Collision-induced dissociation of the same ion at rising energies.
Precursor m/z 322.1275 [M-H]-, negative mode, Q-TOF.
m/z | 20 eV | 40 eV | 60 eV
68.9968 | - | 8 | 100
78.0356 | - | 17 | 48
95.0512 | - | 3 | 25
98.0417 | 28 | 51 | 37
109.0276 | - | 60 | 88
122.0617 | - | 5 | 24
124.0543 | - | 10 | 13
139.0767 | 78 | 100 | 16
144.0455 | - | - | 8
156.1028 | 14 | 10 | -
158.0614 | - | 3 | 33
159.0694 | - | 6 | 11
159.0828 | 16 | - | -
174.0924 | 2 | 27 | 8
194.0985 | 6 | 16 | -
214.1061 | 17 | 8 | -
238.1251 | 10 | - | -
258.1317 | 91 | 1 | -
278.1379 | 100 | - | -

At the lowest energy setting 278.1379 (C13H19F3NO2-) is the base peak; at the highest, 68.9968 (CF3-) is.
fragments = 278.1379 C13H19F3NO2-, 258.1317 C13H18F2NO2-, 238.1251 C13H17FNO2-, 174.0924 C11H12NO-, 156.1028 C8H14NO2-, 139.0767 C8H11O2-, 109.0276 C4H4F3-, 68.9968 CF3-
formula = C14H20F3NO4
smiles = CC1OC(C)C(C(=O)N2CCC(C(=O)O)(C(F)(F)F)C2)C1C
